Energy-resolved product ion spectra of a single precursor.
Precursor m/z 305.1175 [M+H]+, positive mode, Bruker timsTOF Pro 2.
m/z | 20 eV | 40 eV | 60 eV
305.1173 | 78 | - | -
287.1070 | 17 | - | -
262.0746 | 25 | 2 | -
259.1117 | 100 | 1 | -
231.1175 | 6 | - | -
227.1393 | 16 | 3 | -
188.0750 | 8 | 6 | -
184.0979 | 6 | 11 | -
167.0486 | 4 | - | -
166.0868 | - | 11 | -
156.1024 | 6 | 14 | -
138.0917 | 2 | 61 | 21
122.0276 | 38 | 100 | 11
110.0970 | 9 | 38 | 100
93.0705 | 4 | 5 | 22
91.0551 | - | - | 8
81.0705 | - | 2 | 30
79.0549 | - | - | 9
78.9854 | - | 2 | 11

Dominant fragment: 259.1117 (C11H19N2O3S+) at low energy, 110.0970 (C7H12N+) at high energy.
{"fragments": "287.1070 C12H19N2O4S+, 262.0746 C10H16NO5S+, 259.1117 C11H19N2O3S+, 227.1393 C11H19N2O3+, 184.0979 C9H14NO3+, 166.0868 C9H12NO2+, 156.1024 C8H14NO2+, 138.0917 C8H12NO+", "formula": "C12H20N2O5S", "smiles": "CN(CC(=O)N1CC2CCCC2(C(=O)O)C1)S(C)(=O)=O", "name": "(3aS,6aR)-2-[2-(N-methylmethanesulfonamido)acetyl]-octahydrocyclopenta[c]pyrrole-3a-carboxylic acid"}
